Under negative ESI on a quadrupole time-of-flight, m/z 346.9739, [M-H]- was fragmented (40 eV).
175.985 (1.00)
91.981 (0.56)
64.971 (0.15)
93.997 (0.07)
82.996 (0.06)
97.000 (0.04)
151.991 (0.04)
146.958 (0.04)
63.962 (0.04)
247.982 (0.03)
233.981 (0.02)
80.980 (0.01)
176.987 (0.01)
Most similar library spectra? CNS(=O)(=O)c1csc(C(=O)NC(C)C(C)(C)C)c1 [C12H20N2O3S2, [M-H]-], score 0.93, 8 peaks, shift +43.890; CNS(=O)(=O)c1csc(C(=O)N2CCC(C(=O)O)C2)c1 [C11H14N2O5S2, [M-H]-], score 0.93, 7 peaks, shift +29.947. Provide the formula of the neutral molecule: C12H10ClFN2O3S2. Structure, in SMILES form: N(C)S(=O)(=O)c1csc(C(=O)Nc2ccc(Cl)cc2F)c1. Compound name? N-(4-chloro-2-fluorophenyl)-4-(methylsulfamoyl)thiophene-2-carboxamide.
